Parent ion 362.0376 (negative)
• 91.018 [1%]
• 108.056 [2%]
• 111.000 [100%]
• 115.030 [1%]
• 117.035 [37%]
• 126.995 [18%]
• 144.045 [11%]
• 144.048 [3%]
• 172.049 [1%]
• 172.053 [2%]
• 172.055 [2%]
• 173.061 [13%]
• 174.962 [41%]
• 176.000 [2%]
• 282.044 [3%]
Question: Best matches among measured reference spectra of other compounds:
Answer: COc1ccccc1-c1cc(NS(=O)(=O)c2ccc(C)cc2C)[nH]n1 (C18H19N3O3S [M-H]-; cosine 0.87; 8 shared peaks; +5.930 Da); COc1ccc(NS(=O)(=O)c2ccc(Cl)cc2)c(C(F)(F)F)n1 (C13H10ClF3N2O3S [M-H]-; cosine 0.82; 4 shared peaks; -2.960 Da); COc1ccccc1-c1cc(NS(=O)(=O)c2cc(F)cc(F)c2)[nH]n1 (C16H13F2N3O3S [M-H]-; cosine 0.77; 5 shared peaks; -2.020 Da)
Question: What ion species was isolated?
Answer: [M-H]-
Question: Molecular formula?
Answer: C16H14ClN3O3S
Question: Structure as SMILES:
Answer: COc1ccccc1-c1cc(NS(=O)(=O)c2cccc(Cl)c2)[nH]n1
Question: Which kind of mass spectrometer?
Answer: Bruker timsTOF Pro 2
Question: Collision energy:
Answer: 60 eV
Question: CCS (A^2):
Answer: 182.1
